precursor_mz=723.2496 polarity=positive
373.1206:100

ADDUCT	[2M+Na]+
FORMULA	C17H22N2O4S
INSTRUMENT	Bruker timsTOF Pro 2
COLLISION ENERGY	40 eV
CCS	269.6
